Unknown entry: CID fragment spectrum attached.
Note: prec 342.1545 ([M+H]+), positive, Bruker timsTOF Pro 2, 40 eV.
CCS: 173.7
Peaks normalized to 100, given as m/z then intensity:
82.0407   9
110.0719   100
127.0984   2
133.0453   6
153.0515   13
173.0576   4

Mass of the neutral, [M+H]+ basis: 342.1545 - 1.0073 = 341.1472 Da
Elemental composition C15H18F3N5O (+2.6 ppm, RDBE 8), picked from 43 formulas within 10 ppm.
The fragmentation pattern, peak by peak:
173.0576 C9H8F3+, loss of C6H11N5O
153.0515 C9H7F2+, loss of C6H12FN5O
133.0453 C9H6F+, loss of C6H13F2N5O
Rough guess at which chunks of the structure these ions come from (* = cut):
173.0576 *C(C)c1ccccc1C(F)(F)F
Verdict: 3-[(2-ethyl-2H-1,2,3-triazol-4-yl)methyl]-1-{1-[2-(trifluoromethyl)phenyl]ethyl}urea, formula C15H18F3N5O, SMILES C(=O)(NCc1cnn(CC)n1)NC(C)c1ccccc1C(F)(F)F.
